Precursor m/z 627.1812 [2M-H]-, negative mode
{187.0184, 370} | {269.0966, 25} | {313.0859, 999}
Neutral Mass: 314.0936
Formula: C13H18N2O5S
Fragments: 313.0859 C13H17N2O5S-, 187.0184 C6H7N2O3S-
Smiles: c1(OC)cncc(S(=O)(=O)NC2CCCC(C(=O)O)C2)c1
Instrument: Bruker timsTOF Pro 2
Collision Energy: 20/40/60 eV combined
Ccs: 231.3
